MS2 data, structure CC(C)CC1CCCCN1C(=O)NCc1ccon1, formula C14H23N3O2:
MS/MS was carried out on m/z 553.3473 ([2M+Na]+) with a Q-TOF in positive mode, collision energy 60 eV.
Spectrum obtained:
| mass/charge | height | ion |
| :--- | :--- | :--- |
| 288.169 | 100 | C14H23N3NaO2+ |
| 147.017 | 22 | C5H4N2NaO2+ |
| 168.139 | 14 | C10H18NO+ |
| 219.146 | 3 | C11H20N2NaO+ |
| 164.142 | 3 | C9H19NNa+ |
Collision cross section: 233.6
